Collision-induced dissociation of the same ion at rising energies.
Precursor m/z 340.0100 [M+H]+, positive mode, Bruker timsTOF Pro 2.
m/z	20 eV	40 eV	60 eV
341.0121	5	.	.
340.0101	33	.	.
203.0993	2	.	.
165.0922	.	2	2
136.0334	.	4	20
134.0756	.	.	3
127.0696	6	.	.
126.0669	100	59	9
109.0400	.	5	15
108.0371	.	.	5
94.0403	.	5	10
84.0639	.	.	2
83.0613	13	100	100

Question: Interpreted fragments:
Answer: 109.0400 C5H5N2O+, 94.0403 C4H4N3+, 83.0613 C4H7N2+
Question: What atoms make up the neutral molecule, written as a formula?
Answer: C13H11BrFN3O2
Question: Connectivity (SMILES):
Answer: c1cc(C(=O)NC2COc3cc(F)c(Br)cc32)n(C)n1
